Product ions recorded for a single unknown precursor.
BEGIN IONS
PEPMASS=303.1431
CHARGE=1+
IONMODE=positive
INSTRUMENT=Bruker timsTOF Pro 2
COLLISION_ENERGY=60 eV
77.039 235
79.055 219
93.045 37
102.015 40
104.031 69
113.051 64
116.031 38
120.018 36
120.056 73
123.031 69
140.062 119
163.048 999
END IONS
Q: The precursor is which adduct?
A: [M+H]+
Q: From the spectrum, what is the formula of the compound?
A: C13H17F3N4O
Q: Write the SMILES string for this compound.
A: Cn1ncc(C(F)(F)F)c1CNC(=O)C1CC(N)C2CC12
